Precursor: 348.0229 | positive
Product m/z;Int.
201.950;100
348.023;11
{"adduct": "[M+H]+", "neutral_mass": "347.0157", "formula": "C16H14BrNO3", "precursor_ion": "C16H15BrNO3+", "fragments": "201.950 C6H5BrNO2+", "smiles": "c1cc(C)ccc1C(=O)C(C)OC(=O)c1ccc(Br)cn1", "instrument": "Orbitrap ID-X", "collision_energy": "NCE 30"}
